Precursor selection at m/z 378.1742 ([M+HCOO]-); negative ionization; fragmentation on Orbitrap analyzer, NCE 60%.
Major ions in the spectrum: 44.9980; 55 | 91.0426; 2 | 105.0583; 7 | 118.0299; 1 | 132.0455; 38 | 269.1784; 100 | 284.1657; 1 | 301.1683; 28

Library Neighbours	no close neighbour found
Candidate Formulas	C19H27NO2S (-0.8 ppm), C16H25F2NO4 (+2.5 ppm), C14H27F4NOS (+3.1 ppm); 12 CHNOPSFCl formulas within 5 ppm
Formula	C19H27NO2S
Precursor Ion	C20H28NO4S-
Groups	amide; benzene ring
Smiles	C[S+]([O-])Cc1cccc(NC(=O)C2CCC3CCCCC3C2)c1
